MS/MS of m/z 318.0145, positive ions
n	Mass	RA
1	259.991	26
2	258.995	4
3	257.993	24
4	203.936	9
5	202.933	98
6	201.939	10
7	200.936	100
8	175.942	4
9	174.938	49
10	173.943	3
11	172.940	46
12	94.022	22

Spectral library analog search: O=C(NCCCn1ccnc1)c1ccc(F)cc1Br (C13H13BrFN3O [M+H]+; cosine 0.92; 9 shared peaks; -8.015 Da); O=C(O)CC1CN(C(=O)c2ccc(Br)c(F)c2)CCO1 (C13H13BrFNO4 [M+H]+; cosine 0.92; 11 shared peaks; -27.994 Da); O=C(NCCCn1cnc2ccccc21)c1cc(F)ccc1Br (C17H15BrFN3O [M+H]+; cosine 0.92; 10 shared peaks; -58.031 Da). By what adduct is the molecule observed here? [M+H]+. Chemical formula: C12H13BrFNO3. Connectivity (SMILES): Fc1ccc(C(=O)NC(CC)C(=O)OC)cc1Br. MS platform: Bruker timsTOF Pro 2. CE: stepped 20/40/60 eV. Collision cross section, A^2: 159.1.
